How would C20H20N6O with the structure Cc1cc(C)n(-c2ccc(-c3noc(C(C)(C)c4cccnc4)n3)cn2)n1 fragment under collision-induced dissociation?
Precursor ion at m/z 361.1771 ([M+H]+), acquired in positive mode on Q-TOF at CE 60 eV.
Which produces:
+++ (> 30 %) at m/z 199.0986, 156.0674.
++ (5–30 %) at m/z 170.0723, 173.0840, 158.0695, 214.1093, 215.0956, 155.0614, 131.0609, 132.0660, 118.0403, 172.0719, 103.0294, 120.0812, 92.0497.
